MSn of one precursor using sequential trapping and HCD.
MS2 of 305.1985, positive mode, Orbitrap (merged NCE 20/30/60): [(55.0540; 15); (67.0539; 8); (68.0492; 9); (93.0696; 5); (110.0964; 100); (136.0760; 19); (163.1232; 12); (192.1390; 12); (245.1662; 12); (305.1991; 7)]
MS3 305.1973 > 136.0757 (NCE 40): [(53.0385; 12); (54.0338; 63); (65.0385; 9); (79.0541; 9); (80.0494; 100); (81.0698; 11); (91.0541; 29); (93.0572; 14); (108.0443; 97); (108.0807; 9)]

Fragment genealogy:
C16H25N4O2+ -(C8H15N3O)-> C8H10NO+
{"adduct": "[M+H]+", "formula": "C16H24N4O2", "smiles": "COCc1cn(C2CC3CCC(C2)N3C(=O)C2CCC2)nn1"}
